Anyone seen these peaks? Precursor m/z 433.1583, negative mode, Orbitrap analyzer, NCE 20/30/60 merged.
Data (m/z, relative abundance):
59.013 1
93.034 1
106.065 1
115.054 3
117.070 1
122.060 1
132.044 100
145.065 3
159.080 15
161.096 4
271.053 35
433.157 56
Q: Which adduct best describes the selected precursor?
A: [M-H]-
Q: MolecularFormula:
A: C25H26N2O3S
Q: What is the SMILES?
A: O=C(Cc1ccc(NC(=O)C2(c3ccccc3)CCOCC2)cc1)NCc1cccs1
